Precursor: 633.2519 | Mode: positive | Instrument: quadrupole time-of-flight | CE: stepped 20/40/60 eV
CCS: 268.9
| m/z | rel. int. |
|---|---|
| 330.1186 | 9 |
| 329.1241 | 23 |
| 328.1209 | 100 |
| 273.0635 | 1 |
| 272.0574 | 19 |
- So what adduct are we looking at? [2M+Na]+
- Exact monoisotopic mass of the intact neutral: 305.1310
- Which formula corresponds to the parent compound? C14H19N5OS
- What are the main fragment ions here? 328.1209 C14H19N5NaOS+, 272.0574 C10H11N5NaOS+
- Annotated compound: 1-tert-butyl-N-(5-cyclopropyl-1,3,4-thiadiazol-2-yl)-5-methyl-1H-pyrazole-4-carboxamide
- Can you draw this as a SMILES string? Cc1c(C(=O)Nc2nnc(C3CC3)s2)cnn1C(C)(C)C
